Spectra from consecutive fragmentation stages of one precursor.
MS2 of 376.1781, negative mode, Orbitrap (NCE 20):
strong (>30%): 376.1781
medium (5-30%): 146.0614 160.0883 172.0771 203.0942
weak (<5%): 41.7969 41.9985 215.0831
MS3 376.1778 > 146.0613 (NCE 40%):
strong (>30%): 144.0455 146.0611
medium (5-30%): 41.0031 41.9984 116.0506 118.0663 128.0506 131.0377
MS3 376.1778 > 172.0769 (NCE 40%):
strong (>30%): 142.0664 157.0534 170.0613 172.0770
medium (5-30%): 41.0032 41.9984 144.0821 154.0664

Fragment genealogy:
C21H22N5O2- -(C12H14N4O)-> C9H8NO-
C21H22N5O2- -(C10H12N4O)-> C11H10NO-
adduct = [M-H]-
formula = C21H23N5O2
smiles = Cc1nc2c(cc1C(=O)NC(C)c1ccc3c(c1)CCC(=O)N3)c(C)nn2C
